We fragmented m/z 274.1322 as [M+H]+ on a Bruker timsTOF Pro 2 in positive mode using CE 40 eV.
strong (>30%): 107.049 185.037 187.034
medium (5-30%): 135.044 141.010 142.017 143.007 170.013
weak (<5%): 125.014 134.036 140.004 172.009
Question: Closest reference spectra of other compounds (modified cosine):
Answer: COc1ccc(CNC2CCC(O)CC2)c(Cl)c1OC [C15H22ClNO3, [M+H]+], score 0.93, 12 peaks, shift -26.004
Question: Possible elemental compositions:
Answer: C12H20ClN3O2 (+1.9 ppm), C9H21ClFN3O3 (-2.3 ppm), C11H20N3O3P (+2.5 ppm); 15 CHNOPSFCl formulas within 10 ppm
Question: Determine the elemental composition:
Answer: C12H20ClN3O2
Question: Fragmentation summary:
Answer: 185.037 C9H10ClO2+; 141.010 C7H6ClO+; 140.004 C7H5ClO+; 135.044 C8H7O2+; 107.049 C7H7O+
Question: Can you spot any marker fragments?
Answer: 107.049 = hydroxybenzyl
Question: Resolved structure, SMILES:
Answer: COc1ccc(CNC(CN)CN)c(Cl)c1OC
Question: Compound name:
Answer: [(2-chloro-3,4-dimethoxyphenyl)methyl](1,3-diaminopropan-2-yl)amine
